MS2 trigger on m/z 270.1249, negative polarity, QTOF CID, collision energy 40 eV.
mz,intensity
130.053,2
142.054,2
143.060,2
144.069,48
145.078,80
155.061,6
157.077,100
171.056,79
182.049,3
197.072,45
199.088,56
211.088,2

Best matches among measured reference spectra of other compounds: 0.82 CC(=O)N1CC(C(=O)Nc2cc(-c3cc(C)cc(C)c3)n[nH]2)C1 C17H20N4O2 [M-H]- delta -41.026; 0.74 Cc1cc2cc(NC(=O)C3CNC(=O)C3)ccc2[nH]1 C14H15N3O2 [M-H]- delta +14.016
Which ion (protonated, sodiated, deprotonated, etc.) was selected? [M-H]-
Proposed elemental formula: C15H17N3O2
Deduce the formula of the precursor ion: C15H16N3O2-
Q: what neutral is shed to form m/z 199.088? C3H5NO
Compute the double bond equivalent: 9
Substructure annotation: amide, benzene ring, indole
Structure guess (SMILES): CC(=O)N1CC(C(=O)Nc2ccc3[nH]c(C)cc3c2)C1
